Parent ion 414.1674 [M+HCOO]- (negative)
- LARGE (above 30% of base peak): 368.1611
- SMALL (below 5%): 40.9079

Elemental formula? C20H23N3O4
Give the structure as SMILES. COc1cc(C)c(C(C)NC(=O)c2ccc3[nH]c(=O)n(C)c3c2)cc1OC
MS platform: Orbitrap ID-X
Energy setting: NCE 15%
